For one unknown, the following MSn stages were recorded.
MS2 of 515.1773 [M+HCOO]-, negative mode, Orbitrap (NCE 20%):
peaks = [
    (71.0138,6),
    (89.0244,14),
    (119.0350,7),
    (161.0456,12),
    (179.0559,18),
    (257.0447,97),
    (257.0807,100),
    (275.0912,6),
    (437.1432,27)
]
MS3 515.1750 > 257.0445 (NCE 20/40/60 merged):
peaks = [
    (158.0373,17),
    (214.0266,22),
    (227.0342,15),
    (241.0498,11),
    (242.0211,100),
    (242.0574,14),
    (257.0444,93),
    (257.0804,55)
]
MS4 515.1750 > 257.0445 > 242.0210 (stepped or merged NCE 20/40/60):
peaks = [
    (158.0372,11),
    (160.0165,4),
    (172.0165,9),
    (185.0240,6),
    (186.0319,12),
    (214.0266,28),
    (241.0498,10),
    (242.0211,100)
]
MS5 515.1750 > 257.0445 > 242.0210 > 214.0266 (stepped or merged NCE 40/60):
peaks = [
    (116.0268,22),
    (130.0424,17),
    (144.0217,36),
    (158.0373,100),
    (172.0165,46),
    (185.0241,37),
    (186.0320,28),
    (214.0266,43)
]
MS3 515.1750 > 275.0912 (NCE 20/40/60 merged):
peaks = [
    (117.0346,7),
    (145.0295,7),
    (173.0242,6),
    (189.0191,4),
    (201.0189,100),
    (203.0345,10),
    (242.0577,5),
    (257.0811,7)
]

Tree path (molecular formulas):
C23H31O13- -(C8H16O8)-> C15H15O5-
Formula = C22H30O11
Class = Lipids and lipid-like molecules > Fatty Acyls > Fatty acyl glycosides
Np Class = Shikimates and Phenylpropanoids; Coumarins
Smiles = COc1cc2oc(=O)ccc2c(OC)c1CC(O)C(C)(C)OC1OC(CO)C(O)C(O)C1O
